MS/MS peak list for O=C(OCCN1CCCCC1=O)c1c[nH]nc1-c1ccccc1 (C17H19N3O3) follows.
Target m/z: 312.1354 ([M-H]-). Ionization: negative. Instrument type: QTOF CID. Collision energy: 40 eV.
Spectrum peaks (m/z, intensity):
66.000 : 0.055
98.061 : 0.093
114.048 : 0.242
115.056 : 0.054
141.035 : 0.060
142.053 : 0.085
143.062 : 1.000
171.056 : 0.175
187.051 : 0.138
312.134 : 0.286
